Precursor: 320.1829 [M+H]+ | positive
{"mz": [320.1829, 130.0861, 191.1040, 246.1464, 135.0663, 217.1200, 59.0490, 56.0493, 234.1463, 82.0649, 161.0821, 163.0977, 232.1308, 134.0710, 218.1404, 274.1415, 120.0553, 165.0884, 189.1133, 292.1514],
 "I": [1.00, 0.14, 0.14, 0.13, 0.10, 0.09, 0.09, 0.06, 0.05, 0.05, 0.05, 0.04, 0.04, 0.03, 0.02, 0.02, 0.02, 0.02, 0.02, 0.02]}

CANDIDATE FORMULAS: C14H21N7O2 (-0.2 ppm), C11H22FN7O3 (-3.7 ppm), C9H21F4N7O (+3.9 ppm), C13H25F4NO3 (-4.5 ppm); 11 CHNOPSFCl formulas within 5 ppm
FORMULA: C14H21N7O2
FRAGMENTS: 246.1464 C11H16N7+; 217.1200 C10H13N6+; 191.1040 C8H11N6+; 130.0861 C6H12NO2+; 59.0490 C3H7O+
SMILES: C(C)OCC(=O)N1CCN(c2ncnc3c2nnn3CC)CC1
INSTRUMENT: Orbitrap ID-X
COLLISION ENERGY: stepped or merged NCE 20/30/60
